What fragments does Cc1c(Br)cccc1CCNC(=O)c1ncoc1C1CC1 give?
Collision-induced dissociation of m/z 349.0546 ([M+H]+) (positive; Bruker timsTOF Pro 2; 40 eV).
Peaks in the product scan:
78.035 [5] 80.050 [38] 81.034 [5] 91.054 [3] 94.029 [4] 108.045 [87] 115.055 [6] 117.071 [40] 118.078 [97] 136.040 [100] 196.997 [31] 225.078 [4]
